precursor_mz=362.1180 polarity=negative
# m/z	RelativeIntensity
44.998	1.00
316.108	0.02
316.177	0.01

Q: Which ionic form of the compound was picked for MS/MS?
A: [M+HCOO]-
Q: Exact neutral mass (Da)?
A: 317.1198
Q: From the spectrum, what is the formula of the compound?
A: C16H19N3O2S
Q: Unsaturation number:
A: 9
Q: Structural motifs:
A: amide, secondary amine, benzene ring, pyrrolidine, thiazole
Q: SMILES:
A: Cc1nc(COc2cccc(C(=O)NC3CCNC3)c2)cs1
Q: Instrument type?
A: Orbitrap ID-X
Q: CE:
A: NCE 15
